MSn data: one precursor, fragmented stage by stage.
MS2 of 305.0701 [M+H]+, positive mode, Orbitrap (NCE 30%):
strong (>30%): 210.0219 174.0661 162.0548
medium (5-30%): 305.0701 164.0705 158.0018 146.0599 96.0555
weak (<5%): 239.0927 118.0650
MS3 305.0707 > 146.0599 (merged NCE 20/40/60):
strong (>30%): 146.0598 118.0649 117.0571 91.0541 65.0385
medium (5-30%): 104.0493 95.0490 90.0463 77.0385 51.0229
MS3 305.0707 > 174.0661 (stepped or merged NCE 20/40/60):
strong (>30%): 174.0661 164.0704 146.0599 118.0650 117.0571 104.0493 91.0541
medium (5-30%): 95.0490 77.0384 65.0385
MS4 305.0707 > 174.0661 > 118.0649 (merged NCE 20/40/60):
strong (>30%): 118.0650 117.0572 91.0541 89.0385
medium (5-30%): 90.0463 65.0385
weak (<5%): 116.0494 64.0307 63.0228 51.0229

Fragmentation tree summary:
C13H13N4O3S+ -(C4H5N3O2S)-> C9H8NO+
Formula: C13H12N4O3S
Smiles: N(c1cccnn1)S(=O)(=O)c1ccc2c(c1)CCC(=O)N2
